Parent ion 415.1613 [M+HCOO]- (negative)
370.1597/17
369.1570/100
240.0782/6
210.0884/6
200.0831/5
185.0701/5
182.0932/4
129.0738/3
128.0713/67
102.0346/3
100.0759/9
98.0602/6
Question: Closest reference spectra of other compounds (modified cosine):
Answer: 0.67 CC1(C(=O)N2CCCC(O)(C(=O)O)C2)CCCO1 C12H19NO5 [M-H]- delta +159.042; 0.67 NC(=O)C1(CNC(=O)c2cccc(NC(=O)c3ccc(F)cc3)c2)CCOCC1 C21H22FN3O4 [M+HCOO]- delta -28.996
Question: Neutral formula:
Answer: C19H22N4O4
Question: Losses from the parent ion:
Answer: CH2O2 (formic acid from the adduct) to 369.1570
Question: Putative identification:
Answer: 3-{5-[(3-hydroxy-2-oxoazepan-1-yl)methyl]-1,2,4-oxadiazol-3-yl}-N-(prop-2-en-1-yl)benzamide
Question: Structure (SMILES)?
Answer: C=CCNC(=O)c1cccc(-c2noc(CN3CCCCC(O)C3=O)n2)c1
Question: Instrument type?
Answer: Bruker timsTOF Pro 2
Question: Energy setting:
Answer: stepped 20/40/60 eV
Question: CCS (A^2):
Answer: 198.3
